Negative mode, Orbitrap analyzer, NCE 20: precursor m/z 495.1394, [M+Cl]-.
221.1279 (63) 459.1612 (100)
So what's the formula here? C23H29ClN4O2S
Which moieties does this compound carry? amide, pyridine, thiophene, aryl chloride
Report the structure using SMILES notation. C1CCCC1CC(NC(=O)c1ccc(CNc2cc(Cl)cnc2C)s1)C(=O)NC1CC1
